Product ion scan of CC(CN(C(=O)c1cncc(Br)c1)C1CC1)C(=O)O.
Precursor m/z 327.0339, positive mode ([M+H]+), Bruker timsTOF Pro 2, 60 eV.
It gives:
76.0184 80 C5H2N+
117.0575 153
118.0650 132
155.9447 999 C5H3BrN+
157.9597 140 C5H5BrN+
169.9605 99
183.9391 88 C6H3BrNO+
195.9749 97
Ion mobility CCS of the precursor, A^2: 166.1
